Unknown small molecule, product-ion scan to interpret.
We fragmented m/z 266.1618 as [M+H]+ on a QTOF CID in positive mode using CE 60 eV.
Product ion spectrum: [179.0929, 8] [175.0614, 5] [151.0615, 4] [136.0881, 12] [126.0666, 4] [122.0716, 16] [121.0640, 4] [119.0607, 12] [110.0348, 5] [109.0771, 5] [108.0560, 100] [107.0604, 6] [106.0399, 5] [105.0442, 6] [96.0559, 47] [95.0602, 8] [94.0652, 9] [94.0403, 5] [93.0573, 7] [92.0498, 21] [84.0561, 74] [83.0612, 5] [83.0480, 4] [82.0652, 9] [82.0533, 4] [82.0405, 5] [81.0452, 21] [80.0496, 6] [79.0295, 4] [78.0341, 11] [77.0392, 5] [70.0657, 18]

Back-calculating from [M+H]+, 266.1618 - 1.0073 yields a neutral mass of 265.1545 Da.
Mass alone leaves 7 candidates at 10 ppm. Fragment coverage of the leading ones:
C9H20FN5O3 -1.9 ppm, 30%
C12H19N5O2 +2.4 ppm, 99%
C10H24N3O3P -3.8 ppm, 28%
The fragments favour C12H19N5O2 (+2.4 ppm; RDBE 6).
Top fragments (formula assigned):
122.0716 C6H8N3+, loss of C6H12N2O2
108.0560 C5H6N3+, loss of C7H14N2O2
96.0559 C4H6N3+, loss of C8H14N2O2
92.0498 C6H6N+, loss of C6H14N4O2
84.0561 C3H6N3+, loss of C9H14N2O2
81.0452 C4H5N2+, loss of C8H15N3O2
70.0657 C4H8N+, loss of C8H12N4O2; pyrrolinium (proline/pyrrolidine immonium)
For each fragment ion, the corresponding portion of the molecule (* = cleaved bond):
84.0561 *Nc1ccn(*)n1
70.0657 *C1CCN(*)C1
Everything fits 3-(3-acetamido-1H-pyrazol-1-yl)-N-ethylpyrrolidine-1-carboxamide, C12H19N5O2, SMILES CCNC(=O)N1CCC(n2ccc(NC(C)=O)n2)C1.
